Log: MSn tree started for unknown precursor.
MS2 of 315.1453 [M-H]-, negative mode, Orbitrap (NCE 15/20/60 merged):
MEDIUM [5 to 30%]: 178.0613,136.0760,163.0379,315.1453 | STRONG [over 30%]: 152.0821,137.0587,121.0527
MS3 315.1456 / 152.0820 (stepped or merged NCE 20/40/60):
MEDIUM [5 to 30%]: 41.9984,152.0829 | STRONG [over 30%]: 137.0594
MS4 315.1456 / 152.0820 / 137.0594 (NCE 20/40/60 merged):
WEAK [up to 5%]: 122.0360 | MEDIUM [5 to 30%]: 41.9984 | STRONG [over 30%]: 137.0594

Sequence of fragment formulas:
C16H19N4O3-, minus C9H9NO2 gives C7H10N3O-, minus CH3 gives C6H7N3O-
FORMULA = C16H20N4O3
SMILES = c1(C)cc(OC)ccc1NC(=O)Nc1c(C)nc(OC)nc1C
